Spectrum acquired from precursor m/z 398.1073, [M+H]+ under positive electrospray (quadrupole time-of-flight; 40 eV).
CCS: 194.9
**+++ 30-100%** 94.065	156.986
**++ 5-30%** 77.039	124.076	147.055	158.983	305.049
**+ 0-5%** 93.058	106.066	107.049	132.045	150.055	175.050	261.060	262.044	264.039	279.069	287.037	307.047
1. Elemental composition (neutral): C21H17ClFN3O2
2. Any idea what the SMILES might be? Cc1ccc(NC(=O)Nc2ccccc2)cc1NC(=O)c1ccc(F)cc1Cl
3. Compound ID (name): 2-chloro-4-fluoro-N-{2-methyl-5-[(phenylcarbamoyl)amino]phenyl}benzamide
